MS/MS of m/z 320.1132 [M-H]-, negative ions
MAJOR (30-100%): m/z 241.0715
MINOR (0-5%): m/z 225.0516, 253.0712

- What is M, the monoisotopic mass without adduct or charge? 321.1201
- Formula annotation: C15H14F3N5
- Peak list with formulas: 241.0715 C10H8F3N4-
- SMILES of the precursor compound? FC(F)(F)c1cccc(C(NCc2cc[nH]c2)c2nnc[nH]2)c1
- Instrument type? Bruker timsTOF Pro 2
- CE: 20 eV
- CCS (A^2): 175.0
